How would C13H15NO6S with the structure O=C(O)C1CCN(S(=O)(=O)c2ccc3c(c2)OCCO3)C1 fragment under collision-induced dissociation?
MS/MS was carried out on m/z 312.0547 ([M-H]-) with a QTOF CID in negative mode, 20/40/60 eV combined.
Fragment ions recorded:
135.045 115 C8H7O2-
199.006 235 C8H7O4S-
214.009 29
214.018 123 C8H8NO4S-
268.064 999 C12H14NO4S-
312.054 283 C13H14NO6S-
CCS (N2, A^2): 171.4
